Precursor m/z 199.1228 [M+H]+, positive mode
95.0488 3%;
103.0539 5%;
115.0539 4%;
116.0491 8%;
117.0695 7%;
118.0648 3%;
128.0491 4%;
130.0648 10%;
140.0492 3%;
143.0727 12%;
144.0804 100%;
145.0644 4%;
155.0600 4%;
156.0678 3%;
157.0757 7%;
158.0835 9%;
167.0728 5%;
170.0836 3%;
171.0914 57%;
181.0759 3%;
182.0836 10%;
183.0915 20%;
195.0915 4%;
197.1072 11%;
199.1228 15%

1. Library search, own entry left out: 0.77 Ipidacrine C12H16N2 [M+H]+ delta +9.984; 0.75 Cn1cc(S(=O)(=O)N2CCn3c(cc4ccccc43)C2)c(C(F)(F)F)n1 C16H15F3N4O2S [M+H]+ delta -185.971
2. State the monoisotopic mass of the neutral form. 198.1157
3. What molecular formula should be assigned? C13H14N2
4. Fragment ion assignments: 183.0915 C12H11N2+, 182.0836 C12H10N2+, 171.0914 C11H11N2+, 167.0728 C12H9N+, 158.0835 C10H10N2+, 157.0757 C10H9N2+, 143.0727 C10H9N+, 128.0491 C9H6N+
5. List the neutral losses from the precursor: C2H4 (ethylene) to 171.0914
6. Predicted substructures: benzene ring, pyridine
7. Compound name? Tacrine
8. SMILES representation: C1CCCc2nc3ccccc3c(N)c21
9. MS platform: Orbitrap ID-X
10. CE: 75% (normalized)
